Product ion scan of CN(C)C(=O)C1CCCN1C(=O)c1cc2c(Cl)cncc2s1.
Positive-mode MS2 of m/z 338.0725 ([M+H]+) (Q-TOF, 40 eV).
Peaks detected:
        mass     Relative
    168.9752          100
    237.0255           30
    265.0206           18
    338.0727           11
    196.9700           10
     72.0451           10
    141.1028            7
    195.9622            6
     70.0660            6
    211.0098            6
    169.0974            5
    239.0046            2
    201.0492            2
    134.0066            2
CCS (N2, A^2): 181.8
